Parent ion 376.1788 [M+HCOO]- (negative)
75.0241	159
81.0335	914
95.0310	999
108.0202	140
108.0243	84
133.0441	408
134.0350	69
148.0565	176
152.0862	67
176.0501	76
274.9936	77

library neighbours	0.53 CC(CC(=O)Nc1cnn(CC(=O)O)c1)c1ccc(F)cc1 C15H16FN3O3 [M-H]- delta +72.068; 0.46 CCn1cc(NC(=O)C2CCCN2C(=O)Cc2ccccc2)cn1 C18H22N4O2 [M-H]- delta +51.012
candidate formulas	C17H22FN5O (-0.7 ppm), C15H27FN3O2P (-5.7 ppm), C16H27ClFN3O (-6.3 ppm), C18H31Cl2N (-8.3 ppm), C14H26ClN5O2 (+9.3 ppm); 27 CHNOPSFCl formulas within 10 ppm
formula	C17H22FN5O
rdbe	9
smiles	CN(C)CCn1cc(NC(=O)NC2CCc3cc(F)ccc32)cn1
name	3-{1-[2-(dimethylamino)ethyl]-1H-pyrazol-4-yl}-1-(5-fluoro-2,3-dihydro-1H-inden-1-yl)urea
instrument	Bruker timsTOF Pro 2
collision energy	60 eV
ccs	200.2
